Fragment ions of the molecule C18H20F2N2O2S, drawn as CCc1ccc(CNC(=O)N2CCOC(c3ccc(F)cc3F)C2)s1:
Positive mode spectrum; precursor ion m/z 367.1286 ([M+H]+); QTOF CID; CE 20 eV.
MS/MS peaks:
72.0449  0.10
125.0424  0.20
200.0891  0.03
226.0682  1.00
255.0948  0.21
CCS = 186.6
